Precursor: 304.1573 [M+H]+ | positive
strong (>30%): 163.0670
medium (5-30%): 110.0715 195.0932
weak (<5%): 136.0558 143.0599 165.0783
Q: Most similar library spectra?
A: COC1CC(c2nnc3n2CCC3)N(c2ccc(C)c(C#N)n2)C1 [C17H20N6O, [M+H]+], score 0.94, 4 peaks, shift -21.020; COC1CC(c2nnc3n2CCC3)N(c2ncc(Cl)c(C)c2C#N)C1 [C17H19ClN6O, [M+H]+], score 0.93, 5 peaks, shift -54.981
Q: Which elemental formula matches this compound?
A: C15H18FN5O
Q: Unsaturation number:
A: 9
Q: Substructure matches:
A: methoxy, pyridine, pyrrolidine, aryl fluoride
Q: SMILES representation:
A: COC1CC(c2nnc3n2CCC3)N(c2ncccc2F)C1
Q: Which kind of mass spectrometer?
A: Bruker timsTOF Pro 2
Q: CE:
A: 40 eV
Q: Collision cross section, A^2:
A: 166.4
